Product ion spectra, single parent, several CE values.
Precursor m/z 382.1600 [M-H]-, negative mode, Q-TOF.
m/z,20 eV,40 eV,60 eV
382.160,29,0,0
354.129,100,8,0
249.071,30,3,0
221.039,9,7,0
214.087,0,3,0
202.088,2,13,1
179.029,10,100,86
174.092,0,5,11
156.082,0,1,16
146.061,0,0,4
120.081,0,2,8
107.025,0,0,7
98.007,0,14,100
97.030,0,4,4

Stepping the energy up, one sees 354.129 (C19H20N3O2S-) lose its lead to 98.007 (C4H4NS-).
Fragment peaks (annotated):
354.129 C19H20N3O2S-, 202.088 C12H12NO2-, 179.029 C8H7N2OS-, 174.092 C11H12NO-, 156.082 C11H10N-, 98.007 C4H4NS-
Candidate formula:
C21H25N3O2S
In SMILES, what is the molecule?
Cc1csc(C2(NC(=O)C3CC(=O)N(c4cccc(C)c4C)C3)CCC2)n1
